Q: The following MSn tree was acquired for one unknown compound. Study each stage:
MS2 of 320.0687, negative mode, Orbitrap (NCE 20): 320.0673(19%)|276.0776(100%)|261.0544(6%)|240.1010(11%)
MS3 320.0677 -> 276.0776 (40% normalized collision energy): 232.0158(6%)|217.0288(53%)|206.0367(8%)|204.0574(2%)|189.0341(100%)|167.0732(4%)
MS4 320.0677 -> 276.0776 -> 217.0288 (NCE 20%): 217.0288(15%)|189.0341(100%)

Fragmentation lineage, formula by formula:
C16H15ClNO4- -(CO2)-> C15H15ClNO2-
ADDUCT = [M-H]-
FORMULA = C16H16ClNO4
SMILES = CCOC(=O)c1cc(-c2cc(Cl)ccc2C(=O)O)n(C)c1C
